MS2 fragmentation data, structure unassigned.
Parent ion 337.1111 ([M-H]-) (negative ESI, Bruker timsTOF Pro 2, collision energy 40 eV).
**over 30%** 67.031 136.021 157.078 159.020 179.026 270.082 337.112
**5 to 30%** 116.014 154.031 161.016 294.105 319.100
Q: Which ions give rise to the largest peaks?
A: 319.100 C18H12FN4O-, 294.105 C17H13FN3O-, 270.082 C15H11FN2O2-, 179.026 C8H4FN2O2-, 159.020 C8H3N2O2-, 157.078 C10H9N2-, 136.021 C7H3FNO-, 116.014 C7H2NO-
Q: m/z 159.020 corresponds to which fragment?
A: C8H3N2O2-
Q: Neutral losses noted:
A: H2O (water) to 319.100, CHNO (isocyanic acid) to 294.105
Q: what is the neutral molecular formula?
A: C18H15FN4O2
Q: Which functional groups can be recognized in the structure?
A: amide, benzene ring, pyrazole, aryl fluoride
Q: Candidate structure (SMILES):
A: NC(=O)c1ccc(NC(=O)c2ccc(Cn3cccn3)cc2)cc1F
